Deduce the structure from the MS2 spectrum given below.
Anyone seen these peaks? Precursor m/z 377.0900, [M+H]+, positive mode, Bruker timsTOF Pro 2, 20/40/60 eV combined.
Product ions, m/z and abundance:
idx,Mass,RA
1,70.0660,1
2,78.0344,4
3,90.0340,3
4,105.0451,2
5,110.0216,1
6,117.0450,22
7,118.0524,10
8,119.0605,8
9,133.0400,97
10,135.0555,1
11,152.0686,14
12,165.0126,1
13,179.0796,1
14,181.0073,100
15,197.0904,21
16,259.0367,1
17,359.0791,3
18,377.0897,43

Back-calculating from [M+H]+, 377.0900 - 1.0073 yields a neutral mass of 376.0827 Da.
Formula: C14H15F3N4O3S, +2.7 ppm, RDBE 8 (one of 168 candidates at 10 ppm).
Product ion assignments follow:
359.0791 C14H14F3N4O2S+, loss of water (H2O)
197.0904 C7H12F3N2O+, loss of C7H4N2O2S
152.0686 C6H9F3N+, loss of C8H7N3O3S
119.0605 C7H7N2+, loss of C7H9F3N2O3S
118.0524 C7H6N2+, loss of C7H10F3N2O3S
117.0450 C7H5N2+, loss of C7H11F3N2O3S
78.0344 C5H4N+, loss of C9H12F3N3O3S
Annotated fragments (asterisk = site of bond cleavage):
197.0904 *NC1CCCN(CC(F)(F)F)C1=O
119.0605 *c1c[nH]c2ncccc12
118.0524 *c1c[nH]c2ncccc12
117.0450 *c1c[nH]c2ncccc12
The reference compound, O=C1C(NS(=O)(=O)c2c[nH]c3ncccc23)CCCN1CC(F)(F)F, has the formula C14H15F3N4O3S.
WARNING: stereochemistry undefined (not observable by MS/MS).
